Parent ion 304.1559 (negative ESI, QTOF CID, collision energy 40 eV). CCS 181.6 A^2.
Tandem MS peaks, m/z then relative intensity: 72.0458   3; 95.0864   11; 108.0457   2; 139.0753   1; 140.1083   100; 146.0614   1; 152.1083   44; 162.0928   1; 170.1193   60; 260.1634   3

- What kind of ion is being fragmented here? [M-H]-
- Neutral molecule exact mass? 305.1627
- Give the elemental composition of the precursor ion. C17H22NO4-
- Interpreted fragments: 170.1193 C9H16NO2-, 152.1083 C9H14NO-, 140.1083 C8H14NO-, 95.0864 C7H11-, 72.0458 C3H6NO-
- Suggest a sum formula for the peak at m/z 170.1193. C9H16NO2-
- Loss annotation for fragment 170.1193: C8H6O2
- What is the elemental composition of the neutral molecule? C17H23NO4
- Index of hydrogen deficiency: 7
- What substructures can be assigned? carboxylic acid; amide; benzene ring
- Assigned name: 4-{[N-methyl-3-(oxan-2-yl)propanamido]methyl}benzoic acid
- Annotated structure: CN(Cc1ccc(C(=O)O)cc1)C(=O)CCC1CCCCO1
